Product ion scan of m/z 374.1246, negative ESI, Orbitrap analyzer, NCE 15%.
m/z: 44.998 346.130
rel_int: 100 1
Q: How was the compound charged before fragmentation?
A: [M+HCOO]-
Q: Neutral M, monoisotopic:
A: 329.1277
Q: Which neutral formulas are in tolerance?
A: C18H19NO5 (+0.2 ppm), C13H22F3NO3S (-2.6 ppm), C19H15N5O (-3.8 ppm), C12H28NO3PS2 (+4.8 ppm); 24 CHNOPSFCl formulas within 5 ppm
Q: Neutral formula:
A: C19H15N5O
Q: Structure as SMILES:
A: N#Cc1cccc(C(=O)N2CC(n3cc(-c4ccccc4)nn3)C2)c1
